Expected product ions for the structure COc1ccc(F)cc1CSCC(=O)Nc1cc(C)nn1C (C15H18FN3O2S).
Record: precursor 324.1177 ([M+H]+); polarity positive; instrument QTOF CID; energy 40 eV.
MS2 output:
MZ	Int.
83.030	5
91.055	3
95.062	6
97.065	6
109.046	100
110.072	2
111.061	19
112.088	72
124.088	12
129.049	3
137.052	3
138.067	44
139.057	78
156.060	4
